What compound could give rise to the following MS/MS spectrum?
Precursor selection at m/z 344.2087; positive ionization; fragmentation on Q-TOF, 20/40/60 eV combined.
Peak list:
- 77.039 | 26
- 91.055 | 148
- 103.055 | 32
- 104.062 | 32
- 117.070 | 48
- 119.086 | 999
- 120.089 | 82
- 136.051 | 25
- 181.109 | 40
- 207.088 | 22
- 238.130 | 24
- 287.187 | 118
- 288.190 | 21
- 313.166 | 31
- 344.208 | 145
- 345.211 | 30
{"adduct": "[M+H]+", "formula": "C18H25N5O2", "groups": "amide, urea, benzene ring, pyrazole", "smiles": "O=C(Cn1nc(NC(=O)N(C)Cc2c(C)cccc2C)cc1C)NC"}
